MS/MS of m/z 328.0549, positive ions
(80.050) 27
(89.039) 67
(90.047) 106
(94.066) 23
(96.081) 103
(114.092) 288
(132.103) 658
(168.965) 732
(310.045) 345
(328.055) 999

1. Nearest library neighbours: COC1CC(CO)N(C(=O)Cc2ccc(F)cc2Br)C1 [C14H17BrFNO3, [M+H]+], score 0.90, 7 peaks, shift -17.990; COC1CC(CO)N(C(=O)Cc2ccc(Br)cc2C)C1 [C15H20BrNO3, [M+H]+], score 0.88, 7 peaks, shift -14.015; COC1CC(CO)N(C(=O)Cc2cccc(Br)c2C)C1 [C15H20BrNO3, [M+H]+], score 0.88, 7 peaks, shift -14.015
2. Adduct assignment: [M+H]+
3. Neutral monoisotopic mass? 327.0470
4. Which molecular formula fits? C14H18BrNO3
5. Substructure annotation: amide, alcohol, benzene ring, pyrrolidine, aryl bromide
6. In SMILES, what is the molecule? C1C(CO)CN(C(=O)Cc2cccc(Br)c2)C1CO
7. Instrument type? Bruker timsTOF Pro 2
8. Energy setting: 20/40/60 eV combined
9. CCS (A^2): 167.3
